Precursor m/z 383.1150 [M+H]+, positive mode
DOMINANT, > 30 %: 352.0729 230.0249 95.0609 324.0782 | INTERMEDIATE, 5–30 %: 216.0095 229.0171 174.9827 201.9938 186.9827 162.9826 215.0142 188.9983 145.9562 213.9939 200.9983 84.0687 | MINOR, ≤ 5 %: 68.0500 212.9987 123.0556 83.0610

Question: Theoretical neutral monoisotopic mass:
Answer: 382.1076
Question: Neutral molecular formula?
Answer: C16H20Cl2N6O
Question: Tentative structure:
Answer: CNC(C(=O)N1CCN(c2ncc(Cl)cc2Cl)CC1)c1cnn(C)c1
Question: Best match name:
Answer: 1-[4-(3,5-dichloropyridin-2-yl)piperazin-1-yl]-2-(1-methyl-1H-pyrazol-4-yl)-2-(methylamino)ethan-1-one
Question: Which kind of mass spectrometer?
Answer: Bruker timsTOF Pro 2
Question: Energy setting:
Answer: 20/40/60 eV combined
Question: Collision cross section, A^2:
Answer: 194.6
